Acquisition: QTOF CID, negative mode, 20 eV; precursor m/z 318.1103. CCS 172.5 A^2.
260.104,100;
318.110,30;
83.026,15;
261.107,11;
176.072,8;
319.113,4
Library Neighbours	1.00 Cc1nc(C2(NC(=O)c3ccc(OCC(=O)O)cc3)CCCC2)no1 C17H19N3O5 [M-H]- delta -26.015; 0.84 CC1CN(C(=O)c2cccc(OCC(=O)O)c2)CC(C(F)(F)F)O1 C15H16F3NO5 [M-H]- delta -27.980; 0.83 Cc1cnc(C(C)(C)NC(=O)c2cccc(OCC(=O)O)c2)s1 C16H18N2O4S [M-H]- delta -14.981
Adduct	[M-H]-
Formula	C15H17N3O5
Smiles	Cc1nc(C(C)(C)NC(=O)c2cccc(OCC(=O)O)c2)no1
